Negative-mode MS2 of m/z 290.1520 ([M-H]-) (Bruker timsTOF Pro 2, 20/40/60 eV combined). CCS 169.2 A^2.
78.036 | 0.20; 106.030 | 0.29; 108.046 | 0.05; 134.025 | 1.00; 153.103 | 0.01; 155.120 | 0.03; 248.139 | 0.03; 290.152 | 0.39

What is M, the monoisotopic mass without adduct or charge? 291.1583
Which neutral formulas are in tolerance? C8H21N9OS (+1.0 ppm), C15H21N3O3 (+3.4 ppm), C8H18FN9O2 (+8.7 ppm), C10H19F2N7O (-9.1 ppm); 16 CHNOPSFCl formulas within 10 ppm
Give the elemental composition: C15H21N3O3
What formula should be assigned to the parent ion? C15H20N3O3-
To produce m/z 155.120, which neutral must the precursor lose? C7H5NO2
Q: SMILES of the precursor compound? CC(=O)NCC1CCCCN1C(=O)Cc1ccc(O)cn1
